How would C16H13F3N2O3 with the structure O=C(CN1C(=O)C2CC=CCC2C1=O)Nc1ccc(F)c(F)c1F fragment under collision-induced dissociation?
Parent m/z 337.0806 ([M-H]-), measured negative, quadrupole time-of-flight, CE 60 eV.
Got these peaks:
+++, above 30% of base peak	154.0107 [C7H2F2NO-],150.0569,96.0091 [C4H2NO2-]
++, 5-30%	146.0217 [C6H3F3N-],144.0459 [C9H6NO-],129.0167,106.0100 [C6HFN-],86.0036
+, below 5%	156.0270 [C7H4F2NO-],144.0291,134.0025,124.0006,113.9983,84.0083 [C3H2NO2-]
CCS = 171.4
